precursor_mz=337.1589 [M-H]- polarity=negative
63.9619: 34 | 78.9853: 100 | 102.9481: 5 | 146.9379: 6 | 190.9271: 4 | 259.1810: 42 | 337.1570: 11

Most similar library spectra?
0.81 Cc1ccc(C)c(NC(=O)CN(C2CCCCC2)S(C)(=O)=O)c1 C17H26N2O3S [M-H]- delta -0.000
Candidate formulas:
C17H26N2O3S (-0.7 ppm), C20H22F4 (+1.2 ppm), C17H24ClFN4 (-3.5 ppm); 22 CHNOPSFCl formulas within 5 ppm
Composition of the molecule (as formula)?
C17H26N2O3S
Fragmentation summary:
259.1810 C16H23N2O-, 78.9853 CH3O2S-, 63.9619 O2S-
How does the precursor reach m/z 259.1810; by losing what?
CH2O2S
Which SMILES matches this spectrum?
CC(NC(=O)CN(C1CCCCC1)S(C)(=O)=O)c1ccccc1
Which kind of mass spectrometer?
Orbitrap ID-X
Energy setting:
merged NCE 20/30/60
